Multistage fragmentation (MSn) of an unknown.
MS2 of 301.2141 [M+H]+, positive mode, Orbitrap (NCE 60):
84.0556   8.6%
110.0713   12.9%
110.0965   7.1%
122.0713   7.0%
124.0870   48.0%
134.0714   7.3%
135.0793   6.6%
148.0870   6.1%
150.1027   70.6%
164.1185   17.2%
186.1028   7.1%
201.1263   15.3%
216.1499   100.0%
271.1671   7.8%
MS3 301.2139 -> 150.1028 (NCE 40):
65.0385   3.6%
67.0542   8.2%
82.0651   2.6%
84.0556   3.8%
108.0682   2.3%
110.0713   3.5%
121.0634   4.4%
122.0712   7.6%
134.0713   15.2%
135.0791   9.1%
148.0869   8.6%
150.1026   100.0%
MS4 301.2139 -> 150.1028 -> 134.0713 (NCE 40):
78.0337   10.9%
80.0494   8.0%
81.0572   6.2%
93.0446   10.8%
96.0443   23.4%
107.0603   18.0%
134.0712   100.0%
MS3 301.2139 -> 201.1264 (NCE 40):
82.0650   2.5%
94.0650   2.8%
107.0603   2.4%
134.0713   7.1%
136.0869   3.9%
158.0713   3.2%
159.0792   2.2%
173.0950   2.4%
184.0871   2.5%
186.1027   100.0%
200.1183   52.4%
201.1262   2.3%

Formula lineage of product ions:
C16H25N6+ -(C8H13N3)-> C8H12N3+ -(CH4)-> C7H8N3+
C16H25N6+ -(C4H10N3)-> C12H15N3+
formula: C16H24N6
smiles: Cn1cnnc1C1CCN(c2nccc(C(C)(C)C)n2)CC1
